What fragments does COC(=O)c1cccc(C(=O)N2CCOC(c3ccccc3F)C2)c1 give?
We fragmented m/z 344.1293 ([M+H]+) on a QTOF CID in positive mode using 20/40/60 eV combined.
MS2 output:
mz_array = { 75.023, 77.039, 103.018, 107.050, 119.013, 120.021, 135.045, 163.040, 164.088, 183.062, 184.069, 207.066, 225.072, 312.104, 344.130 };
intensity_array = { 60, 44, 120, 27, 78, 105, 427, 1000, 48, 22, 21, 207, 23, 164, 369 };
ann = ["C6H3+", "C6H5+", "C7H3O+", "C7H7O+", "", "C7H4O2+", "", "", "C10H11FN+", "", "", "C11H11O4+", "C15H10FO+", "C18H15FNO3+", "C19H19FNO4+"]
CCS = 180.5
